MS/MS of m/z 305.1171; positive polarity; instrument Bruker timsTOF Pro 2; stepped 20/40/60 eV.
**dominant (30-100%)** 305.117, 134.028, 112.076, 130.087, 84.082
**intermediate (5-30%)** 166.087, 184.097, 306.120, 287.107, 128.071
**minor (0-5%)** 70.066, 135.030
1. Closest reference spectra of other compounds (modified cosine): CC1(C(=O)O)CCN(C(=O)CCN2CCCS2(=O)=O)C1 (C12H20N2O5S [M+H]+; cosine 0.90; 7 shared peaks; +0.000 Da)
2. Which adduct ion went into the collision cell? [M+H]+
3. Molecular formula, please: C12H20N2O5S
4. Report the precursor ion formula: C12H21N2O5S+
5. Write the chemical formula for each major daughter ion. 287.107 C12H19N2O4S+, 184.097 C9H14NO3+, 166.087 C9H12NO2+, 134.028 C4H8NO2S+, 130.087 C6H12NO2+, 128.071 C6H10NO2+, 112.076 C6H10NO+, 84.082 C5H10N+
6. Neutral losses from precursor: H2O (water) to 287.107
7. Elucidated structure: O=C(O)C1CCCN(C(=O)CCN2CCCS2(=O)=O)C1
8. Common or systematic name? 1-[3-(1,1-dioxo-1lambda6,2-thiazolidin-2-yl)propanoyl]piperidine-3-carboxylic acid
